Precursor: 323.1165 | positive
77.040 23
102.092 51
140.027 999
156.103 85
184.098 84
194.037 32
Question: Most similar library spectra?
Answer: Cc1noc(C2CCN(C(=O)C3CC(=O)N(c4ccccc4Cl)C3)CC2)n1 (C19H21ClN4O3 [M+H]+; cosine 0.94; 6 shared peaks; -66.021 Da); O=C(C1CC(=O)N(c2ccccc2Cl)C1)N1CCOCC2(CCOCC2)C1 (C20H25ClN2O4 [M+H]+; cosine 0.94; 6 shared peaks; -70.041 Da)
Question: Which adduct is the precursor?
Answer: [M+H]+
Question: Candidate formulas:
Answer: C8H21Cl2FN6O2 (+1.6 ppm), C9H18F4N4O2S (+1.8 ppm), C16H19ClN2O3 (+2.5 ppm); 61 CHNOPSFCl formulas within 10 ppm
Question: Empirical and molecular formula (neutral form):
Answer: C16H19ClN2O3
Question: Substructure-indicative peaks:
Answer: 77.040 = phenyl
Question: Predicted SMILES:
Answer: N1(C(=O)C2CC(=O)N(c3ccccc3Cl)C2)CCCOCC1
Question: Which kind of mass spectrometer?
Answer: Bruker timsTOF Pro 2
Question: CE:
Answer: 40 eV
Question: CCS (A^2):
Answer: 172.0
